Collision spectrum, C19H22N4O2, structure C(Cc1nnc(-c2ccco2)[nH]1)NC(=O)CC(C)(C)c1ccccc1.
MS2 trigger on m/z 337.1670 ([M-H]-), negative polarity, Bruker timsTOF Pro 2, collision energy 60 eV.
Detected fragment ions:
m/z       RA
-------------------
79.0199   96
92.0507   42
94.0299   95
105.0344  24
106.0416  33
119.0368  47
119.0490  68
120.0565  999
132.0563  58
133.0279  29
147.0436  641
148.0514  901
149.0829  202
160.0519  125
177.0780  503
CCS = 184.3
